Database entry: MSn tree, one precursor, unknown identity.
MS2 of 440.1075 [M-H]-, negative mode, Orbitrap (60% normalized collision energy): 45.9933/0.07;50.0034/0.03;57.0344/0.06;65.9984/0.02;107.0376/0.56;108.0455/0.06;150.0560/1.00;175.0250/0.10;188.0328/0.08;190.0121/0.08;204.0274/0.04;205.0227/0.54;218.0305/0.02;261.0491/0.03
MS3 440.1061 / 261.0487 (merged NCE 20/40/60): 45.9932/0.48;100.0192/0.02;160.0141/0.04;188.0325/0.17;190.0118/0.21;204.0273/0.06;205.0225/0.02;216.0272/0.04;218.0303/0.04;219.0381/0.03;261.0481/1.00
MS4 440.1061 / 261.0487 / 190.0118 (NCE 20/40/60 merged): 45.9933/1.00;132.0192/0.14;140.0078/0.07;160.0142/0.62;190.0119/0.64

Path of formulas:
C19H17F3N3O6-, minus C9H9NO3 gives C10H8F3N2O3-, minus C3H5NO gives C7H3F3NO2-
Formula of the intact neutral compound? C19H18F3N3O6
Deduced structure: CC(=O)Nc1ccc(OCC(C)(O)C(=O)Nc2ccc([N+](=O)[O-])c(C(F)(F)F)c2)cc1
Which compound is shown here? Andarine
